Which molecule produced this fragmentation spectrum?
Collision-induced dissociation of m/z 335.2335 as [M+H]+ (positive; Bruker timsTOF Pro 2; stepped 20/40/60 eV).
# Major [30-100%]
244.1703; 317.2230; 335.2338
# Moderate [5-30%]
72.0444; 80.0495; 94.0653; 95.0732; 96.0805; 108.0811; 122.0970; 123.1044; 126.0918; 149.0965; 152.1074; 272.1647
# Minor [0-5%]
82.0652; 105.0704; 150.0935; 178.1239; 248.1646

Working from [M+H]+: M = 335.2335 - 1.0073 = 334.2262 Da.
My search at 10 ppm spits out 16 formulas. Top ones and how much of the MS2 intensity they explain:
C19H30N2O3 +1.7 ppm, 91%
C13H31N6O2P +4.8 ppm, 89%
C12H27FN8O2 +6.4 ppm, 89%
Coverage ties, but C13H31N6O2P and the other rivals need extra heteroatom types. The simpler C19H30N2O3 is right (+1.7 ppm; RDBE 6).
Explained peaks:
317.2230 C19H29N2O2+, loss of water (H2O)
244.1703 C16H22NO+, loss of C3H9NO2
123.1044 C8H13N+, loss of C11H18NO3
122.0970 C8H12N+, loss of C11H19NO3
108.0811 C7H10N+, loss of C12H21NO3
96.0805 C6H10N+, loss of C13H21NO3
95.0732 C6H9N+, loss of C13H22NO3
Result: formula C19H30N2O3, SMILES Cc1ccc(C)c(OCCN2CCCC(O)(CC(=O)N(C)C)C2)c1
